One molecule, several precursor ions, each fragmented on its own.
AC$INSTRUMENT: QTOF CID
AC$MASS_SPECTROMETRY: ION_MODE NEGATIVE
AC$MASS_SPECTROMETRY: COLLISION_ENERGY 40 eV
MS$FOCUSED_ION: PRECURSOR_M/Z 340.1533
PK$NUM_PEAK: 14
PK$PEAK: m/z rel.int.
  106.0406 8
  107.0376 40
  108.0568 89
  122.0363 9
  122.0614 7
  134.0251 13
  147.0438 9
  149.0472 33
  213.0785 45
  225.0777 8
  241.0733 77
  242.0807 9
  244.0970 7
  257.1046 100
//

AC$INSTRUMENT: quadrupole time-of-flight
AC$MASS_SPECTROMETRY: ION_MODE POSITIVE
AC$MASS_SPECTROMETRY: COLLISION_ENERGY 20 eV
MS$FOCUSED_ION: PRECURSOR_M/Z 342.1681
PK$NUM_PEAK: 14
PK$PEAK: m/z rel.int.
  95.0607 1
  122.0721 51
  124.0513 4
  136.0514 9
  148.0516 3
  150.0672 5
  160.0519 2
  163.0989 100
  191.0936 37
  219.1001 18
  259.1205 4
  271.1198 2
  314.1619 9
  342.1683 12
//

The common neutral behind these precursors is 341.1606 from 340.1533 as [M-H]-, 341.1608 from 342.1681 as [M+H]+.
Formula: C16H19N7O2
Fragments: from the [M+H]+ precursor, 259.1205 C13H15N4O2+, 219.1001 C9H11N6O+, 136.0514 C6H6N3O+, 124.0513 C5H6N3O+, 122.0721 C6H8N3+
Smiles: COc1ccccc1NC(=O)c1c(C)n[nH]c1NCc1cnnn1C
